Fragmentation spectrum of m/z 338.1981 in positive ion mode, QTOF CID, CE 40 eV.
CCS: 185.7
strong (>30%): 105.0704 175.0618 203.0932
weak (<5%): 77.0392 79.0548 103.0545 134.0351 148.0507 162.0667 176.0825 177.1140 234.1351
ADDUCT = [M+H]+
FRAGMENTS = 203.0932 C10H11N4O+; 175.0618 C8H7N4O+; 105.0704 C8H9+
FORMULA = C19H23N5O
SMILES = c1nn(C)cc1-c1nn(CC)cc1C(=O)N(C)C(C)c1ccccc1
